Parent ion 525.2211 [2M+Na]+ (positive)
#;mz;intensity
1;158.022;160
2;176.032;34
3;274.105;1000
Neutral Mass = 251.1158
Formula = C13H17NO4
Name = 2-(oxolan-2-yl)ethyl 6-methyl-2-oxo-1,2-dihydropyridine-3-carboxylate
Smiles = C1(CCOC(=O)c2ccc(C)[nH]c2=O)CCCO1
Instrument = Bruker timsTOF Pro 2
Collision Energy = stepped 20/40/60 eV
Ccs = 226.3
